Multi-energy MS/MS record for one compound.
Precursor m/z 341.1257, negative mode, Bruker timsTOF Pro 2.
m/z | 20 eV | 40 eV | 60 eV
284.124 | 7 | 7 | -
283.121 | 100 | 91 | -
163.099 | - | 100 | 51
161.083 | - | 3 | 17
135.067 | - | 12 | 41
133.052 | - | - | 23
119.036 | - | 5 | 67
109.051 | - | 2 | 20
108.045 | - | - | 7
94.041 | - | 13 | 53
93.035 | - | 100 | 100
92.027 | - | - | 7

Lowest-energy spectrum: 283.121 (C15H15N4O2-) on top. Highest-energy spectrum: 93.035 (C6H5O-) on top.
Adduct: [M-H]-
Fragments: 283.121 C15H15N4O2-; 163.099 C8H11N4-; 135.067 C6H7N4-; 133.052 C6H5N4-; 119.036 C5H3N4-; 109.051 C4H5N4-; 94.041 C4H4N3-; 93.035 C6H5O-
Formula: C17H18N4O4
Smiles: O=C(O)COc1ccc(C(=O)Nc2cncnc2N2CCCC2)cc1
